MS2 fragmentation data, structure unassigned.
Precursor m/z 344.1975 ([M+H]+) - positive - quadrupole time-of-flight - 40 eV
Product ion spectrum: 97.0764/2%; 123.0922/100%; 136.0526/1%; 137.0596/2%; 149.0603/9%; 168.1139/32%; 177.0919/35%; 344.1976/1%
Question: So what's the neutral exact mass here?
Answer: 343.1896
Question: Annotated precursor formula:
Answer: C19H26N3O3+
Question: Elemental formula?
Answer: C19H25N3O3
Question: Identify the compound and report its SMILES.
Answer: c12cc(C(C)(C)NC(=O)C(C)c3c(C)n[nH]c3C)ccc1OCCO2
